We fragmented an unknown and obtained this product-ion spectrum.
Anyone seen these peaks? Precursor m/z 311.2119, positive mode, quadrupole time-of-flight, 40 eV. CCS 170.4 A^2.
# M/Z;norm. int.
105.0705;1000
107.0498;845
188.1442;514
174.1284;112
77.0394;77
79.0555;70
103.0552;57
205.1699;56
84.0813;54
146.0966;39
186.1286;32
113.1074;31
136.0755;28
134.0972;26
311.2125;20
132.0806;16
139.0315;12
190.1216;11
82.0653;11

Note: [M+H]+ assumed; M = 311.2119 - 1.0073 = 310.2046 Da.
Within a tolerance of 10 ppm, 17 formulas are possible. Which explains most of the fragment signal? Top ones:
C20H26N2O +0.4 ppm, 99%
C17H27FN2O2 -3.3 ppm, 99%
C18H31O2P -5.0 ppm, 69%
C13H23FN8 +5.3 ppm, 71%
Result: C20H26N2O (+0.4 ppm, RDBE 9). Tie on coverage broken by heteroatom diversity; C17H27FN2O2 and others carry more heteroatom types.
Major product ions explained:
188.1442 C13H18N+, loss of C7H9NO
174.1284 C12H16N+, loss of C8H11NO
107.0498 C7H7O+, loss of C13H20N2
105.0705 C8H9+, loss of C12H18N2O
77.0394 C6H5+, loss of C14H22N2O; phenyl
Our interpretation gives 3-[({[1-(2-phenylethyl)pyrrolidin-3-yl]methyl}amino)methyl]phenol (C20H26N2O): Oc1cccc(CNCC2CCN(CCc3ccccc3)C2)c1
Why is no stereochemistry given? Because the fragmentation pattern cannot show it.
